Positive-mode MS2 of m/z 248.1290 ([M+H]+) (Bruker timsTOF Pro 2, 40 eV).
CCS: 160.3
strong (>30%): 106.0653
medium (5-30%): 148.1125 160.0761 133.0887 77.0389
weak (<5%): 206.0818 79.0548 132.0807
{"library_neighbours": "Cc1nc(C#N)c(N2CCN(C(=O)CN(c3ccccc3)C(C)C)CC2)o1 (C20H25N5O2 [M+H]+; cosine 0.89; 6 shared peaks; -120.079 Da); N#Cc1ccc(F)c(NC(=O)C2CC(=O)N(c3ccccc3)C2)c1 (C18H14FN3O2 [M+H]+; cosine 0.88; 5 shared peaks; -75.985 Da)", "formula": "C14H17NO3", "precursor_ion": "C14H18NO3+", "rdbe": "7", "name": "5-oxo-1-[4-(propan-2-yl)phenyl]pyrrolidine-3-carboxylic acid", "smiles": "CC(C)c1ccc(N2CC(C(=O)O)CC2=O)cc1"}
